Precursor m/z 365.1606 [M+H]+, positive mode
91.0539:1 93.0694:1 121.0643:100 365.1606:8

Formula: C20H20N4O3
Fragments: 121.0643 C8H9O+
Groups: amide; lactam; methoxy; benzene ring; piperazine; imidazole
Name: 4-{1-[(2-methoxyphenyl)methyl]-1H-1,3-benzodiazole-5-carbonyl}piperazin-2-one
Smiles: COc1ccccc1Cn1cnc2cc(C(=O)N3CCNC(=O)C3)ccc21
Instrument: Orbitrap ID-X
Collision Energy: 20% (normalized)
